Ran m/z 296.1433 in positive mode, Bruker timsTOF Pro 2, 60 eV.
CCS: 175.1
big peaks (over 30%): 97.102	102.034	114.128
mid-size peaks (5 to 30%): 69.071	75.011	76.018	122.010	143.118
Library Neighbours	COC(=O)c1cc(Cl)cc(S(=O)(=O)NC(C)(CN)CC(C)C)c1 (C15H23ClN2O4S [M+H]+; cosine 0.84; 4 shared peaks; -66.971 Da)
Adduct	[M+H]+
Formula	C14H21N3O2S
Smiles	CC(C)CC(C)(CN)NS(=O)(=O)c1ccc(C#N)cc1
